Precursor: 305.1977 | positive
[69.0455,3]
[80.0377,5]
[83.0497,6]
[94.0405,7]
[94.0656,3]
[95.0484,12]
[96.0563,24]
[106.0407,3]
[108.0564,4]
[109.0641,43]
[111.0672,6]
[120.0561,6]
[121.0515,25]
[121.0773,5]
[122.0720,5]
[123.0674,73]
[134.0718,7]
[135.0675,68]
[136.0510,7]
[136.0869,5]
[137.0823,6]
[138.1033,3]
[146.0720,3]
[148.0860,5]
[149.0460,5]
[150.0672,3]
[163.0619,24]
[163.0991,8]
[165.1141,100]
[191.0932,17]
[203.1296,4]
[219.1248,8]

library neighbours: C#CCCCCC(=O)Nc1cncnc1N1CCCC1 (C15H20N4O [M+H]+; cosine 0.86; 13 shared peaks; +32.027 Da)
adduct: [M+H]+
candidate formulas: C9H24N10S (-0.6 ppm), C16H24N4O2 (+1.6 ppm), C15H29ClN2O2 (-4.4 ppm), C11H25ClN8 (+4.4 ppm), C11H24F4N4O (+5.9 ppm); 12 CHNOPSFCl formulas within 10 ppm
formula: C16H24N4O2
smiles: O1CCC(C(C)C(=O)Nc2cncnc2N2CCCC2)CC1
instrument: Bruker timsTOF Pro 2
collision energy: 60 eV
ccs: 177.8
